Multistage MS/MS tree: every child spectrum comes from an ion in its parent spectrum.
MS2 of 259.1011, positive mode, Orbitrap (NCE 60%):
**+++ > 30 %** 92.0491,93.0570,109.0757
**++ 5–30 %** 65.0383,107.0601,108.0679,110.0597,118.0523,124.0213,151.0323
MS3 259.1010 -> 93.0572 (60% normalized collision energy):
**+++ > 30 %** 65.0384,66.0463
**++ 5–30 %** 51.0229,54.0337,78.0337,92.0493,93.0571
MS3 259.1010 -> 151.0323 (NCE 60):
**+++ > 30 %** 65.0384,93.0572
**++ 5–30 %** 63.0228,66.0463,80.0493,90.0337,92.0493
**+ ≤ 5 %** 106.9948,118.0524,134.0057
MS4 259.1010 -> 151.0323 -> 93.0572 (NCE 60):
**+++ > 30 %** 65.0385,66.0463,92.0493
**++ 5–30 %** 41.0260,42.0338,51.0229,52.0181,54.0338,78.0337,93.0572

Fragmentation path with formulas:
C13H15N4S+ -(C7H8N3S)-> C6H7N+
C13H15N4S+ -(C6H8N2)-> C7H7N2S+ -(CNS)-> C6H7N+
{"adduct": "[M+H]+", "formula": "C13H14N4S", "name": "1,3-bis(4-aminophenyl)thiourea", "smiles": "Nc1ccc(N=C(S)Nc2ccc(N)cc2)cc1"}
